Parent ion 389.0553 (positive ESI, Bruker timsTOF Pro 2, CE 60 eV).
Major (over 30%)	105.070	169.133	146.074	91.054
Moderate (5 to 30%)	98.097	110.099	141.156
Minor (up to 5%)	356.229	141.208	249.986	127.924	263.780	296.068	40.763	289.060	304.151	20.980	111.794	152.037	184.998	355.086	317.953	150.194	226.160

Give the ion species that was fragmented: [M+H]+
Monoisotopic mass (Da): 388.0475
PRECURSOR_FORMULA: C14H15F2N4O3S2+
List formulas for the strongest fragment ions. 249.986 C10H2F2N3OS+; 91.054 C7H7+
Which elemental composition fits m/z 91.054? C7H7+
Single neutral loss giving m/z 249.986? C4H13NO2S
Candidate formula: C14H14F2N4O3S2
Calculate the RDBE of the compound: 9
What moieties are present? amide; aniline nitrogen; sulfonamide; benzene ring
Can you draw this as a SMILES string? Cc1cc(N2CCCS2(=O)=O)ccc1C(=O)Nc1nnc(C(F)F)s1
